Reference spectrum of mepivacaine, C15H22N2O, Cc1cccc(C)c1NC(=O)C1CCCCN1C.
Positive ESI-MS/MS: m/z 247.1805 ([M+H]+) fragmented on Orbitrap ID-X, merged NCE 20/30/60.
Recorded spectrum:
strong (>30%): 98.0961 [C6H12N+]
medium (5-30%): 70.0648 [C4H8N+] 247.1804 [C15H23N2O+]
